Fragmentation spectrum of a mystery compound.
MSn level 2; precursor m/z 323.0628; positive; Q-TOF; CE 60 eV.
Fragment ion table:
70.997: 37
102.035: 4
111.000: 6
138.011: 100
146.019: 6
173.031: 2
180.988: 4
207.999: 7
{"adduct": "[M+H]+", "neutral_mass": "322.0543", "precursor_ion": "C15H16ClN2O2S+", "fragments": "207.999 C10H7ClNS+; 111.000 C6H4Cl+", "formula": "C15H15ClN2O2S", "rdbe": "9", "groups": "carboxylic acid; tertiary amine; benzene ring; pyrrolidine; thiazole; aryl chloride", "name": "(2R)-1-{[2-(4-chlorophenyl)-1,3-thiazol-4-yl]methyl}pyrrolidine-2-carboxylic acid", "smiles": "O=C(O)C1CCCN1Cc1csc(-c2ccc(Cl)cc2)n1"}
